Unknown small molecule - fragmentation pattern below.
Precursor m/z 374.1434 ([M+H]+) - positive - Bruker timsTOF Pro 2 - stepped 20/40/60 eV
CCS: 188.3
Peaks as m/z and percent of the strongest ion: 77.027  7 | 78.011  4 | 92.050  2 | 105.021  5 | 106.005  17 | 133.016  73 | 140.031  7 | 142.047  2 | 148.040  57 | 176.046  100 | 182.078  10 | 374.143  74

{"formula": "C18H17F2N5O2", "smiles": "COc1cc2[nH]nnc2cc1C(=O)NC1CCN(c2c(F)cccc2F)C1", "name": "N-[1-(2,6-difluorophenyl)pyrrolidin-3-yl]-6-methoxy-1H-1,2,3-benzotriazole-5-carboxamide"}
